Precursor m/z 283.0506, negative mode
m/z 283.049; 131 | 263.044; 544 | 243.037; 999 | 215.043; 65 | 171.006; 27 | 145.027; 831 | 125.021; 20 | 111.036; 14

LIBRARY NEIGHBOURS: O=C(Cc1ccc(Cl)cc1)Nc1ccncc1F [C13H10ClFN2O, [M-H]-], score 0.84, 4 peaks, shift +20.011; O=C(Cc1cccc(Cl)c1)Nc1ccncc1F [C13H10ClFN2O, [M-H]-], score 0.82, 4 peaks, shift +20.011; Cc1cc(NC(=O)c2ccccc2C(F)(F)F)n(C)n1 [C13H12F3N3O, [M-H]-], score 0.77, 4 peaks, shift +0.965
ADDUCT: [M-H]-
FORMULA: C13H8F4N2O
NEUTRAL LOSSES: FH (hydrogen fluoride) to 263.044
RDBE: 9
GROUPS: amide, benzene ring, pyridine, aryl fluoride
SMILES: O=C(Cc1cc(F)c(F)cc1F)Nc1ccncc1F
INSTRUMENT: Bruker timsTOF Pro 2
COLLISION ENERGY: 20 eV
CCS: 156.3
